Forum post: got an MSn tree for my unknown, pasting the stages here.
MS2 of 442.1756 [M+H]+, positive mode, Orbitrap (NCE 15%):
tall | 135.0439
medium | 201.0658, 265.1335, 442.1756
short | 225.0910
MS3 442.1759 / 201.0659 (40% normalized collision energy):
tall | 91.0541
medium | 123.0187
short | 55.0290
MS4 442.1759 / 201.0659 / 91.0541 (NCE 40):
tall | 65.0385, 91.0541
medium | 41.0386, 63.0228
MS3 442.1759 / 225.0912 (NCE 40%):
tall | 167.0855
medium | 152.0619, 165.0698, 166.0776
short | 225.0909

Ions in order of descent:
C26H24N3O4+, minus C15H15NO2 gives C11H9N2O2+, minus C4H2N2O2 gives C7H7+
{"formula": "C26H23N3O4", "smiles": "O=C(NCc1ccc2c(c1)OCO2)c1cn(Cc2ccccc2)nc1OCc1ccccc1"}
